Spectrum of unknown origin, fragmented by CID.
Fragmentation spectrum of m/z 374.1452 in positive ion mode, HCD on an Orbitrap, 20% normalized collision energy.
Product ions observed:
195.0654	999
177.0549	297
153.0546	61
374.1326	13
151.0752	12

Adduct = [M+NH4]+
Formula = C16H20O9
Groups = carboxylic acid; alcohol; methoxy; glycoside; benzene ring
Smiles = COc1ccc(C=CC(=O)O)c(OC2OC(CO)C(O)C(O)C2O)c1
